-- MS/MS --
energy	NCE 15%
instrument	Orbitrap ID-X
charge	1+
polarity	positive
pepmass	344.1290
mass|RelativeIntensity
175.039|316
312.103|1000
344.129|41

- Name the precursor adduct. [M+H]+
- Elemental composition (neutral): C19H18FNO4
- Product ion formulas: 312.103 C18H15FNO3+, 175.039 C10H7O3+
- Please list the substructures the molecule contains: amide; methoxy; benzene ring; furan; aryl fluoride
- Inferred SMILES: COc1cccc2cc(C(=O)NCC(OC)c3cccc(F)c3)oc12
